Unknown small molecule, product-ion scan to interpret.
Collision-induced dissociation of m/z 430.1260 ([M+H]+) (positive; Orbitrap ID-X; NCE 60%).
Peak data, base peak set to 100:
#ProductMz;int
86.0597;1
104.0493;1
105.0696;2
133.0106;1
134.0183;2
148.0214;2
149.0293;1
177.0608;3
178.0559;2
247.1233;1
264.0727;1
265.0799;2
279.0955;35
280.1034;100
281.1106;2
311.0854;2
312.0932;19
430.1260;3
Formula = C21H23N3O3S2
Groups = aniline nitrogen, sulfonamide, benzene ring, morpholine, thiazole
Smiles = Cc1ccc(Nc2nc(-c3ccc(S(=O)(=O)N4CCOCC4)cc3)cs2)cc1C
